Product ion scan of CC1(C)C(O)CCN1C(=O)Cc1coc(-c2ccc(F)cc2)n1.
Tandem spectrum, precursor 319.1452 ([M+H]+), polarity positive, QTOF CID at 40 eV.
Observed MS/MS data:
204.0464 <100.0> = C11H7FNO2+
121.0455 <58.0>
176.0516 <41.7> = C10H7FNO+
148.0564 <29.6> = C9H7FN+
123.0251 <28.5>
98.0968 <11.0> = C6H12N+
81.0696 <10.0> = C6H9+
79.0549 <7.7>
